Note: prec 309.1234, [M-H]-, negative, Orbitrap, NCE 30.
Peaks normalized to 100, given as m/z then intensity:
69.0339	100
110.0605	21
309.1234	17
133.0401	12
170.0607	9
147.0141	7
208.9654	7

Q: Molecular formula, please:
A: C18H18N2O3
Q: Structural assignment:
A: Cc1noc(C)c1CC(=O)NCc1ccc(-c2ccoc2)cc1
